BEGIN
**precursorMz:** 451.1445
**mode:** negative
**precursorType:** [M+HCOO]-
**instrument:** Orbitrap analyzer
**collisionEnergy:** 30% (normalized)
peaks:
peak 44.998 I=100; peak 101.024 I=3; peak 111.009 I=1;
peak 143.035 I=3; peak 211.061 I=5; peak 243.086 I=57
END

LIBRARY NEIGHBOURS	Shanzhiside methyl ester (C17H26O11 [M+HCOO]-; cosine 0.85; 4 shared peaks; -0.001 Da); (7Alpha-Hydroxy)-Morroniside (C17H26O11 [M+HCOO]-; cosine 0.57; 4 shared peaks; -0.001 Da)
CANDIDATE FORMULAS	C14H32ClN2O5PS (+1.2 ppm), C18H28Cl2F4O (+2.4 ppm), C17H26O11 (-3.0 ppm), C16H24ClF5N2O2 (+4.1 ppm); 79 CHNOPSFCl formulas within 5 ppm
FORMULA	C17H26O11
FRAGMENTS	243.086 C11H15O6-, 211.061 C10H11O5-, 101.024 C4H5O3-, 44.998 CHO2-
CLASS	Terpene glycosides
GROUPS	ester; alcohol; methoxy; glycoside
SMILES	COC(=O)C1=COC(OC2OC(CO)C(O)C(O)C2O)C2C(C)C(O)C(O)C12
NAME	6beta-hydroxyloganin
REPORTED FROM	Nyctanthes arbor-tristis, Citharexylum spinosum and others
